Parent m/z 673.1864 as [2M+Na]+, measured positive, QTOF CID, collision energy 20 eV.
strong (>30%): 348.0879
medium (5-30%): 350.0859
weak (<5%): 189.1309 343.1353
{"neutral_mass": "325.0984", "formula": "C15H19NO5S", "precursor_ion": "C30H38N2NaO10S2+"}
